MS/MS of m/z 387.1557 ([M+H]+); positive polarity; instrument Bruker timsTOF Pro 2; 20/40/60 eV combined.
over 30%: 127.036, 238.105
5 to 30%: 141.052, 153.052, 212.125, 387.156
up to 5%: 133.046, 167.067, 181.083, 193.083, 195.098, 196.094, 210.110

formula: C18H24F2N2O3S
smiles: CC1CS(=O)(=O)CC1NC(=O)N1CCC(Cc2c(F)cccc2F)CC1
